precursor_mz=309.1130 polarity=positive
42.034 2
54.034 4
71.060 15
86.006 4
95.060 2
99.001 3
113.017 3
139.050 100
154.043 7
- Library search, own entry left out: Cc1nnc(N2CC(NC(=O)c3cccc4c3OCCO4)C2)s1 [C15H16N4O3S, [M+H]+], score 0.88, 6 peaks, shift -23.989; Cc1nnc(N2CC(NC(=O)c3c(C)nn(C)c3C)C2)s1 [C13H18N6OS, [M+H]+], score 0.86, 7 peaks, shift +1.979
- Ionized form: [M+H]+
- Formulas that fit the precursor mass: C10H10F2N10 (-0.2 ppm), C12H16N6O2S (+0.6 ppm), C16H17FO5 (-0.9 ppm), C7H19F2N4O5P (-1.3 ppm); 27 CHNOPSFCl formulas within 5 ppm
- What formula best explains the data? C12H16N6O2S
- Note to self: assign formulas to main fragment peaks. 154.043 C6H8N3S+; 139.050 C6H7N2O2+; 113.017 C4H5N2S+; 71.060 C3H7N2+; 54.034 C3H4N+
- 2D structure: COc1nn(C)cc1C(=O)NC1CN(c2nnc(C)s2)C1
- Which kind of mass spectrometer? Orbitrap ID-X
- Collision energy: NCE 60
